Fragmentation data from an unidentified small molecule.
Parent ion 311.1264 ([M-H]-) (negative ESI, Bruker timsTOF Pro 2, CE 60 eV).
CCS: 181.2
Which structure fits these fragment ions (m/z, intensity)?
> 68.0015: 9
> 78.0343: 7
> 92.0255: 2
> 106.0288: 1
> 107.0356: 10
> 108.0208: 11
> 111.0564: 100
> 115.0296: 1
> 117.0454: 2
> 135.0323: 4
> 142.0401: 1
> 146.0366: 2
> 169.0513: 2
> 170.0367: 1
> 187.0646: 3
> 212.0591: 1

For [M-H]- the neutral molecule weighs 311.1264 + 1.0073 = 312.1337.
formula_candidates=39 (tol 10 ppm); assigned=C15H16N6O2; error=+0.6 ppm; rdbe=11
Top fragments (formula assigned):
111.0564 C5H7N2O-, loss of C10H8N4O
108.0208 C4H2N3O-, loss of C11H13N3O
78.0343 C5H4N-, loss of C10H11N5O2
68.0015 C2N2O-, loss of C13H15N4O
Possible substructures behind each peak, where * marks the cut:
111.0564 *c1noc(CCC)n1
108.0208 *C(=O)Nc1cnn(*)c1
78.0343 *c1ccncc1
68.0015 *c1noc(*)n1
Record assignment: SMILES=CCCc1nc(Cn2cc(NC(=O)c3ccncc3)cn2)no1; formula=C15H16N6O2
